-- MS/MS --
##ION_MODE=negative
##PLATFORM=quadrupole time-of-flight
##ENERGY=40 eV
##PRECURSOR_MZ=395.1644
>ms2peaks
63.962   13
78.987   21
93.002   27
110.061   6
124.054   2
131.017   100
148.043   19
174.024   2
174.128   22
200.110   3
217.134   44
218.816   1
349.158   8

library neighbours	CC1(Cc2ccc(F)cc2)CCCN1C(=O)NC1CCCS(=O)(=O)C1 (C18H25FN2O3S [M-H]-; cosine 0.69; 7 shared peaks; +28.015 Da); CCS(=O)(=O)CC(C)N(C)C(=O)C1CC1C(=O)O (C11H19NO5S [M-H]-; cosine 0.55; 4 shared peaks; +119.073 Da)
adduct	[M+HCOO]-
formula	C18H26N2O3S
smiles	O=C(NC1CCCS(=O)(=O)C1)N1CCCCC1Cc1ccccc1
